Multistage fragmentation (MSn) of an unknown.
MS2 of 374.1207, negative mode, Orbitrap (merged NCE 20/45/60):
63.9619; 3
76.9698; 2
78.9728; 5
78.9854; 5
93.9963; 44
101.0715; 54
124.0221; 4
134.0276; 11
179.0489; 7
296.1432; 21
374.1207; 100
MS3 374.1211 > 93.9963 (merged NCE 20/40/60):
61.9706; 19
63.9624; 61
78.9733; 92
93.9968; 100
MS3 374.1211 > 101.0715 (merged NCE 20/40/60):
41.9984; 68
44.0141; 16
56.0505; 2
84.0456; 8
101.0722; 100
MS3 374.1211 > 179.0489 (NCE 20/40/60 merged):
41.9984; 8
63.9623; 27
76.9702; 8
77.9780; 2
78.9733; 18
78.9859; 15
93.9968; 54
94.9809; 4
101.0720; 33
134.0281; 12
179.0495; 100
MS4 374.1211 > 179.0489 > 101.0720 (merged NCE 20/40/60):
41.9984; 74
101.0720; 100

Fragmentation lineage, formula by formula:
C15H24N3O4S2- -(C14H20N2O2S)-> CH4NO2S-
C15H24N3O4S2- -(C11H15NO3S2)-> C4H9N2O-
C15H24N3O4S2- -(C10H13NOS)-> C5H11N2O3S- -(CH2O2S)-> C4H9N2O-
Question: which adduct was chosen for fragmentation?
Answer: [M-H]-
Question: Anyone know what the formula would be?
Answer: C15H25N3O4S2
Question: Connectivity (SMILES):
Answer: CC(C)(NS(C)(=O)=O)C(=O)NCC(c1cccs1)N1CCOCC1
